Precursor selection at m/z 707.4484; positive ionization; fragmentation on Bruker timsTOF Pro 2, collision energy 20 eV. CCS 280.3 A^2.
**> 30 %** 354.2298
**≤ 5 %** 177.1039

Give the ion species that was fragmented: [2M+H]+
Formula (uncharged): C20H27N5O
Output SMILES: C(=O)(c1cnn(CCC)c1C1CC1)N1CCN(c2cc(C)ccn2)CC1
Structure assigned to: 1-(5-cyclopropyl-1-propyl-1H-pyrazole-4-carbonyl)-4-(4-methylpyridin-2-yl)piperazine
